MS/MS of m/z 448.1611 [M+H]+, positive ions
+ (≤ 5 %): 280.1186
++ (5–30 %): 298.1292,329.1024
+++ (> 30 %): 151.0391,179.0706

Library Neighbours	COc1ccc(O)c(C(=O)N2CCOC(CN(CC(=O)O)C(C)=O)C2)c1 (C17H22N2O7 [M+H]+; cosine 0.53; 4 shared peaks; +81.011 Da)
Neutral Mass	447.1529
Formula	C22H25NO9
Class	Phenylpropanoids and polyketides / Depsides and depsidones
Smiles	Cc1cc(OC(=O)c2c(C)c(C)c(O)c(C)c2O)cc(O)c1C(=O)NC(C(=O)O)C(C)O
Name	2-[[4-(2,4-dihydroxy-3,5,6-trimethylbenzoyl)oxy-2-hydroxy-6-methylbenzoyl]amino]-3-hydroxybutanoic acid
Instrument	Orbitrap ID-X
Collision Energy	NCE 15
